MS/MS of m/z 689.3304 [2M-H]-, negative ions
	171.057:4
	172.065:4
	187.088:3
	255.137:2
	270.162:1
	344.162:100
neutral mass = 345.1689
formula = C18H23N3O4
rdbe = 9
smiles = COc1ccc(CN2CCN(C3(C(=O)O)CCOC3)CC2)cc1C#N
instrument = Bruker timsTOF Pro 2
collision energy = 20/40/60 eV combined
ccs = 265.0
